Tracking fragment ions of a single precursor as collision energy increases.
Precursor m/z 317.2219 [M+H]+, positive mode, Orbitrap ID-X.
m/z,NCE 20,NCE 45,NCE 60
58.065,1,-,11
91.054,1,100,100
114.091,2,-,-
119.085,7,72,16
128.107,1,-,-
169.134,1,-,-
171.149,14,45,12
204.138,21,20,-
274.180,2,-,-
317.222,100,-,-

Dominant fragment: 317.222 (C19H29N2O2+) at low energy, 91.054 (C7H7+) at high energy.
FORMULA: C19H28N2O2
SMILES: CCC(C(=O)N1CCCN(C2CCOC2)CC1)c1ccccc1
